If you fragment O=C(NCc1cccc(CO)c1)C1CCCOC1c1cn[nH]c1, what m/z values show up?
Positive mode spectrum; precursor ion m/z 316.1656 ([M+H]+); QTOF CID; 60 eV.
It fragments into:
77.039 [687] <C6H5+>
79.055 [385] <C6H7+>
81.045 [279] <C4H5N2+>
91.055 [518] <C7H7+>
95.024 [232] <C4H3N2O+>
103.055 [548] <C8H7+>
105.070 [999] <C8H9+>
120.081 [223] <C8H10N+>
121.065 [358] <C8H9O+>
129.063 [243]
144.081 [278] <C10H10N+>
156.069 [338]
